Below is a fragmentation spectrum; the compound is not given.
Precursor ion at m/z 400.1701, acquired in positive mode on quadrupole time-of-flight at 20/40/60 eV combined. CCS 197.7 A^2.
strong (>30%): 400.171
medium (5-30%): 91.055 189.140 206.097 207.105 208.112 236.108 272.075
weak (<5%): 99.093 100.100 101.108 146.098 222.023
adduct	[M+H]+
formula	C21H25N3O3S
smiles	CN1CCN(C(C(=O)Nc2ccc3c(c2)S(=O)(=O)CC3)c2ccccc2)CC1
